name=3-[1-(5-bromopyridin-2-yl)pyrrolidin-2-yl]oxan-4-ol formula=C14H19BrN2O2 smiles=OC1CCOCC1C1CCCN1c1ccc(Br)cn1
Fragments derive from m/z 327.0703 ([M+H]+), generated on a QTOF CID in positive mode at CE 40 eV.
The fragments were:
79.0544	79	C6H7+
81.0699	62	C6H9+
91.0542	95	C7H7+
93.0701	36	C7H9+
137.0963	52	C9H13O+
155.9453	49	C5H3BrN+
172.9722	53	C5H6BrN2+
184.9711	404	C6H6BrN2+
222.9860	45	C9H8BrN2+
225.0026	999	C9H10BrN2+
239.0179	59	C10H12BrN2+
309.0605	292	C14H18BrN2O+
327.0716	55	C14H20BrN2O2+
CCS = 163.2
